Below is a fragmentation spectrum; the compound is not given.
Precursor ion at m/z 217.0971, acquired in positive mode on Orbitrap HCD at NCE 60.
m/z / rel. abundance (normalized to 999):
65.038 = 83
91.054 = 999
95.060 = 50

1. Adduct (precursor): [M+H]+
2. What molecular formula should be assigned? C12H12N2O2
3. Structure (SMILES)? c1ccc(Cc2c(C(=O)O)cnn2C)cc1
